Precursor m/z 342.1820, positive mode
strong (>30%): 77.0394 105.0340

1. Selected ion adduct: [M+H]+
2. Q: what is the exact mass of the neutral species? 341.1739
3. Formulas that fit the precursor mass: C19H23N3O3 (+2.3 ppm), C14H29FNO5P (-5.9 ppm), C19H26ClF2N (+7.4 ppm), C16H24F5NO (-9.0 ppm), C17H22F3N3O (+9.5 ppm); 41 CHNOPSFCl formulas within 10 ppm
4. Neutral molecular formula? C19H23N3O3
5. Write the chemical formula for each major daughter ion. 105.0340 C7H5O+; 77.0394 C6H5+
6. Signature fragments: 105.0340 = benzoyl, 77.0394 = phenyl
7. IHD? 10
8. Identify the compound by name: 1-benzoyl-N,3-dimethyl-N-[(1,2-oxazol-3-yl)methyl]piperidine-3-carboxamide
9. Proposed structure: CN(Cc1ccon1)C(=O)C1(C)CCCN(C(=O)c2ccccc2)C1
10. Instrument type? Bruker timsTOF Pro 2
11. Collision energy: 60 eV
12. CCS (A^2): 174.2
